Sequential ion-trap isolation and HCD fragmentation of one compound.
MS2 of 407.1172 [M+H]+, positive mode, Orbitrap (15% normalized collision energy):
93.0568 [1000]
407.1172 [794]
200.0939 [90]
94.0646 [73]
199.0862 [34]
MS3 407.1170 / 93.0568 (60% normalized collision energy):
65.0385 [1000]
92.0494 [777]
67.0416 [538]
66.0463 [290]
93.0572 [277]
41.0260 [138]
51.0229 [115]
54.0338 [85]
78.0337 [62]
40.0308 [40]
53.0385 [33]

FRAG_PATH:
C21H19N4O3S+, minus C15H12N3O3S gives C6H7N+
Question: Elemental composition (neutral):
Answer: C21H18N4O3S
Question: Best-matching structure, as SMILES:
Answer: c1(NS(=O)(=O)c2cnn(-c3ccccc3)c2)ccc(OCc2ccncc2)cc1
